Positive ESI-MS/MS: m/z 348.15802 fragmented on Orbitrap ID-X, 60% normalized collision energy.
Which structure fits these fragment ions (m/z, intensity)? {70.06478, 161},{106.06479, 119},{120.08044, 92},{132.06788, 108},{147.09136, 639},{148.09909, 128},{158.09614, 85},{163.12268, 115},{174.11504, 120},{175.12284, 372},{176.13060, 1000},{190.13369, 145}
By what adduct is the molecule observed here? [M+H]+. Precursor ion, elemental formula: C17H23ClN5O+. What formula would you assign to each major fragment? 176.13060 C11H16N2+, 175.12284 C11H15N2+, 147.09136 C9H11N2+. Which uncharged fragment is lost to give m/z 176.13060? C6H7ClN3O. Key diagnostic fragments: 70.06478 = pyrrolinium (proline/pyrrolidine immonium). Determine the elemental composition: C17H22ClN5O. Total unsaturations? 9. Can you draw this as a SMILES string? C1CCCN1c1cc(CNc2ncc(Cl)c(OCC)n2)cc(C)n1.
